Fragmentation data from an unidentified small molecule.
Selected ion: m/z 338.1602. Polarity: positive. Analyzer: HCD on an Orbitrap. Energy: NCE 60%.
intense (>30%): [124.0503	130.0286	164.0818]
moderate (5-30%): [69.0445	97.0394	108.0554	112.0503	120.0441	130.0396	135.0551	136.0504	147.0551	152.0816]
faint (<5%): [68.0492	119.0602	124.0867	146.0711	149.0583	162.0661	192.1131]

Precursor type [M+H]+; M(neutral) = 338.1602 - 1.0073 = 337.1529 Da.
Candidate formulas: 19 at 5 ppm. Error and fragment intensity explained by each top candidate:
C13H19F4N5O +1.0 ppm, 59%
C18H19N5O2 -2.8 ppm, 100%
C9H21FN9O2P -3.2 ppm, 59%
Formula C18H19N5O2 matches the most product ion signal (-2.8 ppm, 12 rings plus double bonds).
Top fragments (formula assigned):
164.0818 C8H10N3O+, loss of C10H10N2O
130.0396 C7H4N3+, loss of C11H16N2O2
130.0286 C8H4NO+, loss of C10H16N4O
124.0503 C5H6N3O+, loss of C13H14N2O
97.0394 C4H5N2O+, loss of C14H15N3O
The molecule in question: 4-CYANO-N-[1-(3-ETHOXYPYRAZIN-2-YL)PYRROLIDIN-3-YL]BENZAMIDE (C18H19N5O2), SMILES C(=O)(NC1CCN(c2nccnc2OCC)C1)c1ccc(C#N)cc1.
